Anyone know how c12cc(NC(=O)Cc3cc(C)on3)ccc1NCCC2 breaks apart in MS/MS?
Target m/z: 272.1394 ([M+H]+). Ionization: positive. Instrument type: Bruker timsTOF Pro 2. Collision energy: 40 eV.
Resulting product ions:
>30%:
147.0925, 148.0998
5-30%:
96.0443, 117.0574, 121.0764, 131.0717, 132.0809, 133.0764, 147.0545, 149.1072, 161.0716
<5%:
146.0847, 149.0982, 171.0923, 172.0993, 184.0882
